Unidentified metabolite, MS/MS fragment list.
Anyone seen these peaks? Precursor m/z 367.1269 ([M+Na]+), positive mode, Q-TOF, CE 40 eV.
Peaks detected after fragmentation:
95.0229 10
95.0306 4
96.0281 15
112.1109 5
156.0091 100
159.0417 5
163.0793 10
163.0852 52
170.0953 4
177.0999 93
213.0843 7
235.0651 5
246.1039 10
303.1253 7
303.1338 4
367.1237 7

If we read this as [M+Na]+, the neutral should be 367.1269 - 22.9892 = 344.1377 Da.
Entry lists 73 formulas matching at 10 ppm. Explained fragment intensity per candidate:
C16H22F2N2O2S +2.0 ppm, 100%
C12H21N6O4P +4.3 ppm, 99%
C11H17FN8O4 +5.8 ppm, 99%
C16H22F2N2O2S and C12H21N6O4P explain the fragments about equally well. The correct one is C16H22F2N2O2S (+2.0 ppm, RDBE 6).
Here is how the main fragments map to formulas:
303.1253 C15H18F2N2NaO+, loss of CH4OS
235.0651 C10H10F2N2NaO+, loss of C6H12OS
177.0999 C8H14N2NaO+, loss of C8H8F2OS
156.0091 C4H7NNaO2S+, loss of C12H15F2N
Matched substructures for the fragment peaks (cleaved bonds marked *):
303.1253 *CCNC(=O)N(Cc1cc(F)ccc1F)C1CCCC1
235.0651 *CCNC(=O)N(*)Cc1cc(F)ccc1F
156.0091 *C(=O)NCCS(C)=O
Match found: C16H22F2N2O2S / CS(=O)CCNC(=O)N(Cc1cc(F)ccc1F)C1CCCC1
Alternative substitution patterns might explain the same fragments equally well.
